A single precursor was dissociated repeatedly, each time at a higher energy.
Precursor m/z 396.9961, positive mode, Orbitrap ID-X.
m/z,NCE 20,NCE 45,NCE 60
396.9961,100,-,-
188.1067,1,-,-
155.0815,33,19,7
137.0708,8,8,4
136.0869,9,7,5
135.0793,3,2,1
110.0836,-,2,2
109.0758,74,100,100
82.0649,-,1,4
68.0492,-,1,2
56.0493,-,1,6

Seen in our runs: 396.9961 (C14H14BrN4O3S+) tops the low-energy scan, 109.0758 (C6H9N2+) tops the high-energy scan.
ADDUCT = [M+H]+
FORMULA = C14H13BrN4O3S
SMILES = O=S(=O)(NC(=O)Cc1cnn(C)c1C)c1cc(Br)cc(C#N)c1
